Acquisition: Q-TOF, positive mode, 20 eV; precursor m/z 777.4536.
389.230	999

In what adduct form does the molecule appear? [2M+H]+
What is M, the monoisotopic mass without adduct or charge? 388.2223
Write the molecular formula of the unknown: C19H28N6O3
Major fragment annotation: 389.230 C19H29N6O3+
